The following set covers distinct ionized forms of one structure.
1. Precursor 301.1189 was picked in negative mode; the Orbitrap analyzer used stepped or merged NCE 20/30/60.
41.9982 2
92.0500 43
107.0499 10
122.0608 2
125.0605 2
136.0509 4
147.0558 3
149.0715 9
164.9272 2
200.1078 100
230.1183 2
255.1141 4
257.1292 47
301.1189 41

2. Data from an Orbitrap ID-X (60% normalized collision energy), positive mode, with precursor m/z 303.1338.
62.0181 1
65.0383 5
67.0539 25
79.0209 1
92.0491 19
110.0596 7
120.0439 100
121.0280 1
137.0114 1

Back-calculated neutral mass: 302.1262 from 301.1189 as [M-H]-; 302.1265 from 303.1338 as [M+H]+.
Formula	C16H18N2O4
Fragments	from the [M-H]- precursor, 257.1292 C15H17N2O2-; 200.1078 C13H14NO-; 149.0715 C8H9N2O-; 107.0499 C7H7O-; 92.0500 C6H6N-
Smiles	O=C(O)CNC(=O)c1ccc(NC(=O)CC2C=CCC2)cc1
